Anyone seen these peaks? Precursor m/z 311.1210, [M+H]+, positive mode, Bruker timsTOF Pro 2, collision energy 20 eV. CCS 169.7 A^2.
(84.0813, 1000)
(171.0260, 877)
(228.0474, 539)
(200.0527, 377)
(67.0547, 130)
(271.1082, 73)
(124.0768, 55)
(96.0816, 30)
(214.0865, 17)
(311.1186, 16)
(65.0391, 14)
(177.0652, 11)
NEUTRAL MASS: 310.1129
CANDIDATE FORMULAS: C17H20ClFO2 (+0.4 ppm), C15H16F2N2O3 (+2.7 ppm), C12H20ClF5O (+4.6 ppm), C10H14F4N6O (-9.0 ppm); 44 CHNOPSFCl formulas within 10 ppm
FORMULA: C15H16F2N2O3
SMILES: O=C(NCC(=O)N1CC2(CC2)C1)c1ccccc1OC(F)F
